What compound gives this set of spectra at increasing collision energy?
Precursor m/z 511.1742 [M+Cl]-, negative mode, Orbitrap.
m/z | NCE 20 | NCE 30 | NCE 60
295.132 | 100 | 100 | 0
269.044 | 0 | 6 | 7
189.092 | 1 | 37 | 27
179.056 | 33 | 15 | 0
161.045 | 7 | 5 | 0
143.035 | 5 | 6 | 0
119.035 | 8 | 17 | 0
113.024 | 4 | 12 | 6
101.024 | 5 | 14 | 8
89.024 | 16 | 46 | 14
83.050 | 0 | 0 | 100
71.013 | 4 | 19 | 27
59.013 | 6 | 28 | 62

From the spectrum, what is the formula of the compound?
C25H32O9
How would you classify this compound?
Phenylpropanoids and polyketides > Diarylheptanoids > Linear diarylheptanoids
Which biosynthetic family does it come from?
Shikimates and Phenylpropanoids; Diarylheptanoids; Linear diarylheptanoids
Library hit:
1,7-bis(4-hydroxyphenyl)-5-[(2R,3R,4S,5S,6R)-3,4,5-trihydroxy-6-(hydroxymethyl)oxan-2-yl]oxyheptan-3-one
Tentative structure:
O=C(CCc1ccc(O)cc1)CC(CCc1ccc(O)cc1)OC1OC(CO)C(O)C(O)C1O
Primary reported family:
Betulaceae
